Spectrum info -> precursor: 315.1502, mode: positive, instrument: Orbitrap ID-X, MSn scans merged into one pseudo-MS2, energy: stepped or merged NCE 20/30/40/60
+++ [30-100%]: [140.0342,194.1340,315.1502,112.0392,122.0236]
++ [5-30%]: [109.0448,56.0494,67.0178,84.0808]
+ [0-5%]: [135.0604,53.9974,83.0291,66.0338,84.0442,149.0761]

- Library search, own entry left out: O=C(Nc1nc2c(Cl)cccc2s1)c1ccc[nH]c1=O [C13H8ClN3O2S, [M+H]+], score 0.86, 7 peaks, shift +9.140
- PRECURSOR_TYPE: [M+H]+
- Elemental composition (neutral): C18H19FN2O2
- How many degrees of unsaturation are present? 10
- Inferred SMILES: O=C(c1ccc[nH]c1=O)N1CCC(Cc2ccc(F)cc2)CC1
